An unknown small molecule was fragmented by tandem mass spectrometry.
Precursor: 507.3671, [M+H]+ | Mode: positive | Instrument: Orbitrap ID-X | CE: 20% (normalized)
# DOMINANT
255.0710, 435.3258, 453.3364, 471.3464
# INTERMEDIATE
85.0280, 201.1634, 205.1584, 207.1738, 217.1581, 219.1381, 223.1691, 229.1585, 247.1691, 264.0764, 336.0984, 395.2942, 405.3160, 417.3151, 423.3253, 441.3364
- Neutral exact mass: 506.3607
- Interpreted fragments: 471.3464 C30H47O4+, 453.3364 C30H45O3+, 435.3258 C30H43O2+, 247.1691 C16H23O2+, 223.1691 C14H23O2+
- Which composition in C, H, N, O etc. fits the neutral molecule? C30H50O6
- What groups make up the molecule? alcohol
- Structure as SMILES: CC1(C)CC2C3=CCC4C5(C)CCC(O)C(C)(CO)C5CCC4(C)C3(C)CC(O)C2(CO)C(O)C1O
- It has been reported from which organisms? Gymnema sylvestre, Camellia sasanqua, among others
